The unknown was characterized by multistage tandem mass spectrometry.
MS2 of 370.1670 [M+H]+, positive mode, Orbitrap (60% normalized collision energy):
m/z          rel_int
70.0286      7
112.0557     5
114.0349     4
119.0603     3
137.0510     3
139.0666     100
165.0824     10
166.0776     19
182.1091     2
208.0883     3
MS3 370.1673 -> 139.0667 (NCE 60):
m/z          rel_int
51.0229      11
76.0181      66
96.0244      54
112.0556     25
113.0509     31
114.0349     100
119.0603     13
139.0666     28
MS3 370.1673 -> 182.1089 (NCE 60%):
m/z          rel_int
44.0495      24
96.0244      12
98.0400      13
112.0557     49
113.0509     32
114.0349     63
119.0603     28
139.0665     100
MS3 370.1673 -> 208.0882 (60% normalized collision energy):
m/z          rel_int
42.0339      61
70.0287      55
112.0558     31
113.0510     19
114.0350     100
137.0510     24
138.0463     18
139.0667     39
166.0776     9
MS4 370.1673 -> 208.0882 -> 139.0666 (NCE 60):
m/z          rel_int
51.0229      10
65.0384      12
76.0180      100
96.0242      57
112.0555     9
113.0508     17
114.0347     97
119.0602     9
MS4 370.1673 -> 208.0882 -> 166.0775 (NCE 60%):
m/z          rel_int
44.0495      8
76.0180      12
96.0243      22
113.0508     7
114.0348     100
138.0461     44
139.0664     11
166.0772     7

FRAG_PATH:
C19H21FN5O2+ -(C12H13N3O2)-> C7H8FN2+
C19H21FN5O2+ -(C10H8N2O2)-> C9H13FN3+
C19H21FN5O2+ -(C9H10N2O)-> C10H11FN3O+ -(C3H3NO)-> C7H8FN2+
C19H21FN5O2+ -(C9H10N2O)-> C10H11FN3O+ -(C2H2O)-> C8H9FN3+
Q: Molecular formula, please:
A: C19H20FN5O2
Q: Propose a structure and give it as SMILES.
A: O=C1NCCc2ccc(NC(=O)N3CCN(c4ncccc4F)CC3)cc21
